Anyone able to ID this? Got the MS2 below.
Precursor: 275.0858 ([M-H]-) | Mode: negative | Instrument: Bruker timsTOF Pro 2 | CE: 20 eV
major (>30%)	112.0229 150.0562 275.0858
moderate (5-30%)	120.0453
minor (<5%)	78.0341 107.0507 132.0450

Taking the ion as [M-H]-, the neutral mass is 275.0858 + 1.0073 = 276.0931 Da.
Accurate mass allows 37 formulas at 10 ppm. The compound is C14H16N2O2S (-0.6 ppm, 8 rings plus double bonds).
My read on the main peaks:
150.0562 C8H8NO2-, loss of C6H7NS
120.0453 C7H6NO-, loss of C7H9NOS
112.0229 C5H6NS-, loss of C9H9NO2
Substructure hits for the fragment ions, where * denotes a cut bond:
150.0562 *NC(=O)c1cccc(CO)c1
120.0453 *NC(=O)c1cccc(*)c1
112.0229 *c1nc(C)c(C)s1
Solution: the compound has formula C14H16N2O2S and SMILES Cc1nc(CNC(=O)c2cccc(CO)c2)sc1C.
